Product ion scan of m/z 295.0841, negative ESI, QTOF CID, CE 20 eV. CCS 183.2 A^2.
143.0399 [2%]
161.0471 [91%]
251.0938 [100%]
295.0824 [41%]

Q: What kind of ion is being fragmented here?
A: [M-H]-
Q: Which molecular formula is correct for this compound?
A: C15H12N4O3
Q: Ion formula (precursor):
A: C15H11N4O3-
Q: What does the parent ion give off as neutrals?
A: CO2 (carbon dioxide) to 251.0938
Q: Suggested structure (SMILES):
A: O=C(O)c1ccc(CNC(=O)c2ccc3nncn3c2)cc1
